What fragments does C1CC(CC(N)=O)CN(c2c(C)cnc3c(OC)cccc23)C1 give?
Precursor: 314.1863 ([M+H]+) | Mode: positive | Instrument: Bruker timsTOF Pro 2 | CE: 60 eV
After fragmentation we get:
ABUNDANT | 174.080; 159.068; 239.119; 187.088; 130.066; 131.071; 158.061; 185.073
